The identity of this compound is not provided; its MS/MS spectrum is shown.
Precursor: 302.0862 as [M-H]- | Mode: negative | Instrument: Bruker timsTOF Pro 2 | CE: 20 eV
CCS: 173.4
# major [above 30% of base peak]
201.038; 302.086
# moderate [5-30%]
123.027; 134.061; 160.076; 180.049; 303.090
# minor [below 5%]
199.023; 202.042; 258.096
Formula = C16H17NO3S
Smiles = O=C(c1cccc(C(=O)O)c1)N(C)C(C)Cc1ccsc1
